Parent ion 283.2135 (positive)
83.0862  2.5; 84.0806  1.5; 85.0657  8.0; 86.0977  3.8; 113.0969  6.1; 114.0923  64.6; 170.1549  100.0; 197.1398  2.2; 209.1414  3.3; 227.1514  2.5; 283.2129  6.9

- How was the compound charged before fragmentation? [M+H]+
- What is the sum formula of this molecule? C14H26N4O2
- Ion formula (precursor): C14H27N4O2+
- What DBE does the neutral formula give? 4
- Structure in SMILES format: CCN(Cc1nc(N(C)C)no1)C1CCOC(C)(C)C1
- Instrument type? Bruker timsTOF Pro 2
- Which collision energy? 20/40/60 eV combined
- CCS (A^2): 170.2
